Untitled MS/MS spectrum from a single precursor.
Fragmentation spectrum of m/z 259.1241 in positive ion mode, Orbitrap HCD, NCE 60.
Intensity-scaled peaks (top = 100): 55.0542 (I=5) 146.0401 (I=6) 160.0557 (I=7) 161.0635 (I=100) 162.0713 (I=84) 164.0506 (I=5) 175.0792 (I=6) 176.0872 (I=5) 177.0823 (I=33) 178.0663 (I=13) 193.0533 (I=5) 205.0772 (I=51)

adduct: [M+H]+
formula: C15H15FN2O
smiles: c1(C(=O)NCC2CC2)cc(C)nc2cc(F)ccc12
